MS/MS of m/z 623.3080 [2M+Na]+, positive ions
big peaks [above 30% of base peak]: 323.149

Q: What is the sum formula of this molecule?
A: C16H20N4O2
Q: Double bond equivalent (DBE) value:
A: 9
Q: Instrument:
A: Bruker timsTOF Pro 2
Q: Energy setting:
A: stepped 20/40/60 eV
Q: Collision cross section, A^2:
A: 237.3
